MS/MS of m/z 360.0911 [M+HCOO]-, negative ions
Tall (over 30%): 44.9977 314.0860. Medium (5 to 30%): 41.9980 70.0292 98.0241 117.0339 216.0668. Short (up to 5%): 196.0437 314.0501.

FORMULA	C17H17NO3S
FRAGMENTS	314.0860 C17H16NO3S-; 216.0668 C12H10NO3-; 70.0292 C3H4NO-; 41.9980 CNO-
SMILES	CC(O)(CNC(=O)c1cc2ccccc2o1)Cc1ccsc1
NAME	N-[2-hydroxy-2-methyl-3-(thiophen-3-yl)propyl]-1-benzofuran-2-carboxamide
INSTRUMENT	Orbitrap ID-X
COLLISION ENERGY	merged NCE 15/20/60
